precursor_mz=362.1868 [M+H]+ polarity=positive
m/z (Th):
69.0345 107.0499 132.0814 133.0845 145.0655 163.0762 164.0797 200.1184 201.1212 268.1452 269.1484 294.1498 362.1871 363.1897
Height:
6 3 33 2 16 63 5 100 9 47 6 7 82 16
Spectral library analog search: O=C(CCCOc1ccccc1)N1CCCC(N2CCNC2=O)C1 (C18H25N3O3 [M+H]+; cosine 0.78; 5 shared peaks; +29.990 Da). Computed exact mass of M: 361.1790. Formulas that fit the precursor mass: C11H28FN5O5S (0.0 ppm), C15H28F4NO2P (+0.4 ppm), C22H23N3O2 (+1.4 ppm), C11H29ClFN7OS (-8.8 ppm), C11H29Cl2N7O2 (+9.8 ppm); 59 CHNOPSFCl formulas within 10 ppm. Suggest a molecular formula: C22H23N3O2. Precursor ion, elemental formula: C22H24N3O2+. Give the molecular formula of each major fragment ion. 268.1452 C16H18N3O+, 200.1184 C12H14N3+, 163.0762 C10H11O2+, 145.0655 C10H9O+, 132.0814 C9H10N+. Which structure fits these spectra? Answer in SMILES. O=C(CCCOc1ccccc1)N1CC(n2cccn2)Cc2ccccc21. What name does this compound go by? 4-phenoxy-1-[3-(1H-pyrazol-1-yl)-1,2,3,4-tetrahydroquinolin-1-yl]butan-1-one. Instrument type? Bruker timsTOF Pro 2. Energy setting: 20 eV. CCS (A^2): 176.4.
